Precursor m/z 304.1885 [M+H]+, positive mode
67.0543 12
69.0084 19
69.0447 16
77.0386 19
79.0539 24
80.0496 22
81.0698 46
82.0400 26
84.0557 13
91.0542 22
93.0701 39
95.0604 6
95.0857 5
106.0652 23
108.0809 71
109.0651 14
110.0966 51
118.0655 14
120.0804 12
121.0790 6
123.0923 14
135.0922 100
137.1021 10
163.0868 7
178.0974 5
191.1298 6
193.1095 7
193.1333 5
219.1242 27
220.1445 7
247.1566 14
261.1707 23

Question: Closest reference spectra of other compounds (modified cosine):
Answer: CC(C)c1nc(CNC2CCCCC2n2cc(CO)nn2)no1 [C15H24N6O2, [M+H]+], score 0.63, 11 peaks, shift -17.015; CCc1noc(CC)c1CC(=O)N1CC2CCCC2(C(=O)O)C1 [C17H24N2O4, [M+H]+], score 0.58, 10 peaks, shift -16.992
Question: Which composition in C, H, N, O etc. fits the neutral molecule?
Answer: C14H21N7O
Question: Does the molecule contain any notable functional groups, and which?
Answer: pyrrolidine
Question: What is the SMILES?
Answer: CC(C)c1noc(C23CCCC2CN(c2nnnn2C)C3)n1
Question: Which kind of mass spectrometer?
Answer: Bruker timsTOF Pro 2
Question: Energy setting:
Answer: 40 eV
Question: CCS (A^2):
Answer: 167.4
